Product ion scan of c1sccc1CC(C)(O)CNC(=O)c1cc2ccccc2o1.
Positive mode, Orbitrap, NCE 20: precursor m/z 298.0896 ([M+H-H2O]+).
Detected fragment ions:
s (30-100%): 137.0416 [C8H9S+]
m (5-30%): 145.0281 [C9H5O2+] 174.0550 [C10H8NO2+] 298.0906 [C17H16NO2S+]
w (0-5%): 157.0647
